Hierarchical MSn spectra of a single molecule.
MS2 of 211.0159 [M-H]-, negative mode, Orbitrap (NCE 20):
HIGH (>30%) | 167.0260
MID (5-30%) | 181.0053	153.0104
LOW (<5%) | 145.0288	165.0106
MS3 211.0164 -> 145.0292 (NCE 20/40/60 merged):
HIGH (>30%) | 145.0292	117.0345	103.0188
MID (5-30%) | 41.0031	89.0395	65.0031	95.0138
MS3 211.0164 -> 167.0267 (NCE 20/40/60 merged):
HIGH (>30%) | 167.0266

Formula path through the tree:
C10H8ClO3- -(CH3ClO)-> C9H5O2-
C10H8ClO3- -(CO2)-> C9H8ClO-
Formula	C10H9ClO3
Smiles	O=C(O)C1CCOc2ccc(Cl)cc21
